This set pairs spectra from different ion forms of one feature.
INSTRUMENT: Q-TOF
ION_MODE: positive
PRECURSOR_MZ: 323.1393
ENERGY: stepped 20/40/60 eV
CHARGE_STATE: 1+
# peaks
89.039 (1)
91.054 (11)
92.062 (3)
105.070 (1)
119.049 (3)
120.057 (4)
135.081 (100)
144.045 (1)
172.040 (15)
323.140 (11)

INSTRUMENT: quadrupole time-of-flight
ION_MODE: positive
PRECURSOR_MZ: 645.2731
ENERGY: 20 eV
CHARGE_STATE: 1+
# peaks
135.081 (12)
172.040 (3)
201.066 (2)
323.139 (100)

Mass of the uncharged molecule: 322.1320 from 323.1393 as [M+H]+, 322.1329 from 645.2731 as [2M+H]+.
Which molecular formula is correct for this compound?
C19H18N2O3
Key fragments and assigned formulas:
from the [M+H]+ precursor, 172.040 C10H6NO2+, 135.081 C9H11O+, 120.057 C8H8O+, 91.054 C7H7+
What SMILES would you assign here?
COc1ccc(CNC(=O)c2c[nH]c(=O)c3ccccc23)cc1C
What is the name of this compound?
N-[(4-methoxy-3-methylphenyl)methyl]-1-oxo-1,2-dihydroisoquinoline-4-carboxamide
